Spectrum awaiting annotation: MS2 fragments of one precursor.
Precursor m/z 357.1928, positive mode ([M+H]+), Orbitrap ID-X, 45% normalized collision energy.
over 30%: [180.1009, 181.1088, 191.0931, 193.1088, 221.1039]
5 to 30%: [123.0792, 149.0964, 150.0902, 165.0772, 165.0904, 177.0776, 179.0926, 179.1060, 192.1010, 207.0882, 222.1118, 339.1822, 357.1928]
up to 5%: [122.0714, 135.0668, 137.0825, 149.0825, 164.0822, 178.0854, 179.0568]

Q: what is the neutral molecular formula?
C19H24N4O3
Any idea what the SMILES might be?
CC(C)c1ccc(OCC(=O)Nc2cc(N3CCOCC3)ncn2)cc1
